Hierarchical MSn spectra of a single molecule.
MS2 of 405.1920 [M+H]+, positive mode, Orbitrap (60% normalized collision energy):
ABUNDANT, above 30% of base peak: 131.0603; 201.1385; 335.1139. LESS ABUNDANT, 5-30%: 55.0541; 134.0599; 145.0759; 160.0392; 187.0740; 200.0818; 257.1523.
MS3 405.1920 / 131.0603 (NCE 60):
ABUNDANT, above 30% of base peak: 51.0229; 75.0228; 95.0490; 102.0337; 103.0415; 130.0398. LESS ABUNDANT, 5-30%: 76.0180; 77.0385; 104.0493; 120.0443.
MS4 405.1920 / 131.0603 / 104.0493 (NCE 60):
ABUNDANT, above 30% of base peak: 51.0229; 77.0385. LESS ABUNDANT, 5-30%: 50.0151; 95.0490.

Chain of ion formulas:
C23H25N4O3+, minus C15H18N2O3 gives C8H7N2+, minus CHN gives C7H6N+
What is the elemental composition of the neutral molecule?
C23H24N4O3
Identify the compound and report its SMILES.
CC1CCN(c2ccc(-c3noc(CN4C(=O)COc5ccccc54)n3)cc2)CC1
Proposed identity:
4-({3-[4-(4-METHYLPIPERIDIN-1-YL)PHENYL]-1,2,4-OXADIAZOL-5-YL}METHYL)-3,4-DIHYDRO-2H-1,4-BENZOXAZIN-3-ONE
